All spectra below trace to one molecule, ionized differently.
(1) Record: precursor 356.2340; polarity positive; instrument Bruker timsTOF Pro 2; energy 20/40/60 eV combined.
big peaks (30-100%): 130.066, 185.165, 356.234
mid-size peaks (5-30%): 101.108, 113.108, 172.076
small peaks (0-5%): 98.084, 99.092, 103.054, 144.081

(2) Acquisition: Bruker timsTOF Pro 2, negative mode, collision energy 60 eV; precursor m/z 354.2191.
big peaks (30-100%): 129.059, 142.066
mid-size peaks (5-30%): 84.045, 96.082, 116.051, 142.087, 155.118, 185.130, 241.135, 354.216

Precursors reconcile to 355.2267 from 356.2340 as [M+H]+, 355.2264 from 354.2191 as [M-H]-.
{"formula": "C21H29N3O2", "fragments": "from the [M+H]+ precursor, 185.165 C10H21N2O+; 172.076 C11H10NO+; 130.066 C9H8N+; 113.108 C6H13N2+; 101.108 C5H13N2+", "smiles": "c1c(CCC(=O)N2CCN(C3CCOCC3)CC2C)ccc2[nH]ccc12"}
